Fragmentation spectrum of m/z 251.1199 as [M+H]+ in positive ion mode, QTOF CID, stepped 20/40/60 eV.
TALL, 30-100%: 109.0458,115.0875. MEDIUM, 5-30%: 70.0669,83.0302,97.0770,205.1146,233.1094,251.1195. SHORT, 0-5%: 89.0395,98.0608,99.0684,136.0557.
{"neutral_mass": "250.1118", "precursor_ion": "C13H16FN2O2+", "fragments": "233.1094 C13H14FN2O+, 205.1146 C12H14FN2+, 115.0875 C5H11N2O+, 109.0458 C7H6F+, 98.0608 C5H8NO+, 97.0770 C5H9N2+, 70.0669 C4H8N+", "neutral_losses": "H2O (water) to 233.1094", "diagnostic_ions": "109.0458 = fluorobenzyl", "formula": "C13H15FN2O2", "rdbe": "7", "groups": "amide, lactam, benzene ring, aryl fluoride", "smiles": "O=C(Cc1ccccc1F)NC1CCCNC1=O"}
